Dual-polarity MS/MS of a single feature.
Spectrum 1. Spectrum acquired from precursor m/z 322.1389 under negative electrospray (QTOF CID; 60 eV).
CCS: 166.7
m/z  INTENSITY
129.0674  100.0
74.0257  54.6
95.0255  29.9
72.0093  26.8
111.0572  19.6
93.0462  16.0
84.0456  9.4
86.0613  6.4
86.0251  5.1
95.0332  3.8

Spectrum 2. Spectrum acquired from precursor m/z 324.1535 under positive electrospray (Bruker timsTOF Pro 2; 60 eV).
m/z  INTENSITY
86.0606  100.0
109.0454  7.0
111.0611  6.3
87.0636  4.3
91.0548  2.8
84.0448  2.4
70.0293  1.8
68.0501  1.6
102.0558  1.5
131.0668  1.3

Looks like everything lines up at 323.1462 from 322.1389 as [M-H]-, 323.1462 from 324.1535 as [M+H]+ neutral.
1. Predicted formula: C13H20F3N3O3
2. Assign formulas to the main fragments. from the [M+H]+ precursor, 109.0454 C7H6F+, 86.0606 C4H8NO+
3. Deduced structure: NC(=O)C1CN(C(=O)NC(C2CCCC2)C(F)(F)F)CCO1
4. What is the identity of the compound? N4-(1-cyclopentyl-2,2,2-trifluoroethyl)morpholine-2,4-dicarboxamide
